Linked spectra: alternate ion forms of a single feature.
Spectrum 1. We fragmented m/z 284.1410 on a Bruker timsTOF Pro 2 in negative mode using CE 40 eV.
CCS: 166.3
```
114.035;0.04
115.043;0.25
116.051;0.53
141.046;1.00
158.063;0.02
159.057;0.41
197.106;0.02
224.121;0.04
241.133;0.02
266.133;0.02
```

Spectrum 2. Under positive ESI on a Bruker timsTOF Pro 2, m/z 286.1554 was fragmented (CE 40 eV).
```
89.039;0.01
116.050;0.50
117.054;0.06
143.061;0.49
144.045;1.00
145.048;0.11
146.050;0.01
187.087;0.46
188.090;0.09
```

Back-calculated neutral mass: 285.1483 from 284.1410 as [M-H]-; 285.1481 from 286.1554 as [M+H]+.
formula: C16H19N3O2
fragments: from the [M-H]- precursor, 224.121 C14H14N3-, 159.057 C9H7N2O-, 141.046 C9H5N2-, 116.051 C8H6N-, 115.043 C8H5N-
smiles: CC(C)C1C(=O)NCCN1C(=O)c1cccc2cc[nH]c12
